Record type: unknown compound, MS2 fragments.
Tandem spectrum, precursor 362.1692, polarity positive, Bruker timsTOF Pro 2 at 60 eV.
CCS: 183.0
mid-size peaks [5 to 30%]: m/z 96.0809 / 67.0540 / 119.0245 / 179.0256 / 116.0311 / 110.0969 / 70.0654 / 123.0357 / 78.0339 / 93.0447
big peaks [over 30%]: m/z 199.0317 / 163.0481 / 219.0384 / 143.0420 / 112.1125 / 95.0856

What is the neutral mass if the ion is [M+H]+? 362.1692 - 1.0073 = 361.1619 Da.
Mass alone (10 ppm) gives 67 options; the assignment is C16H22F3N3O3, error +1.7 ppm, RDBE 6.
Observed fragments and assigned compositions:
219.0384 C8H6F3N2O2+, loss of C8H17NO
199.0317 C8H5F2N2O2+, loss of C8H18FNO
163.0481 C6H6F3N2+, loss of C10H17NO3
143.0420 C6H5F2N2+, loss of C10H18FNO3
112.1125 C7H14N+, loss of C9H9F3N2O3
The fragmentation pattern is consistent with COCC1(C)CCN(C(=O)Nc2cccn(CC(F)(F)F)c2=O)CC1, formula C16H22F3N3O3.
